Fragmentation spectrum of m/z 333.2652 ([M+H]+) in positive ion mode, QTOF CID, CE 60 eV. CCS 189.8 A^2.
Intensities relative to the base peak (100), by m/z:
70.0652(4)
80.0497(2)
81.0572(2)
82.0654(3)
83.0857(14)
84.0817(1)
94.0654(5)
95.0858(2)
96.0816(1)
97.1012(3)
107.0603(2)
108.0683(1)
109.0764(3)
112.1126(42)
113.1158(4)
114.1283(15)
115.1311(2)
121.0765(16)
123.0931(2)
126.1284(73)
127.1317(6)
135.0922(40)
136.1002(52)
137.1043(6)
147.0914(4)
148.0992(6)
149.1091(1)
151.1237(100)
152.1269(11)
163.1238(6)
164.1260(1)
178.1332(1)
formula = C19H32N4O
smiles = CC1CC(C)CN(C(=O)CN2CCc3c(nc(C(C)C)n3C)C2)C1
